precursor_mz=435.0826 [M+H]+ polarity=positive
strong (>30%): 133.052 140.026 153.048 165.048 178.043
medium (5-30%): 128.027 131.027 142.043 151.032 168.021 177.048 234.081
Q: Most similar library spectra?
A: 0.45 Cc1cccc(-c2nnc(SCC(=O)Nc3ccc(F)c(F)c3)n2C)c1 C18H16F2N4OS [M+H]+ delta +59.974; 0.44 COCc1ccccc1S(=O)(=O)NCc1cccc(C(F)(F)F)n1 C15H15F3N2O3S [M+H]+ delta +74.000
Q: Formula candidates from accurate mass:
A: C18H19ClN6OS2 (+0.7 ppm), C12H12F2N8O8 (+1.6 ppm), C18H21F2O6PS (-2.6 ppm), C16H15F4N4O4P (-3.2 ppm), C20H19FN2O4S2 (-3.9 ppm); 162 CHNOPSFCl formulas within 5 ppm
Q: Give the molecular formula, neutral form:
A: C18H19ClN6OS2
Q: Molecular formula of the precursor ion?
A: C18H20ClN6OS2+
Q: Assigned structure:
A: c1(SCC(=O)Nc2cccc(Cl)c2)nnc(CSc2nc(C)cc(C)n2)n1C
Q: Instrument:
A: Orbitrap ID-X
Q: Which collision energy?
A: NCE 60
